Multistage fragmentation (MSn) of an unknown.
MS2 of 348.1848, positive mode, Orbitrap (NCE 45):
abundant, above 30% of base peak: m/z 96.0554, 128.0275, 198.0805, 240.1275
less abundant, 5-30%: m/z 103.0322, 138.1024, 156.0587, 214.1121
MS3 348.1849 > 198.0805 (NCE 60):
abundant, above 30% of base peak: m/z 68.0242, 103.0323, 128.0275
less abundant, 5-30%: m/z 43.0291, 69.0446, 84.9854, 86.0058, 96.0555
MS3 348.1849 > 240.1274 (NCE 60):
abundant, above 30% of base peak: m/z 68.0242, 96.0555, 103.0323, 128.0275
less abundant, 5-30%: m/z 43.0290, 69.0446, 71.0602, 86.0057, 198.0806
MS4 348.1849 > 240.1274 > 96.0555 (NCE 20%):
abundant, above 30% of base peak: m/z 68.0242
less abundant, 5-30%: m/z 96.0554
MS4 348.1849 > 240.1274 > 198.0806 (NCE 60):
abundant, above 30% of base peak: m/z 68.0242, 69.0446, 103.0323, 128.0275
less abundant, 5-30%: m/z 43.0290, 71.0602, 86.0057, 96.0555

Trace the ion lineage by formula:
C17H26N5OS+ -(C10H14O)-> C7H12N5S+
C17H26N5OS+ -(C7H8O)-> C10H18N5S+ -(C3H6)-> C7H12N5S+
{"adduct": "[M+H]+", "formula": "C17H25N5OS", "smiles": "c1cc(C)ccc1OCCSc1nc(NCC)nc(NC(C)C)n1"}
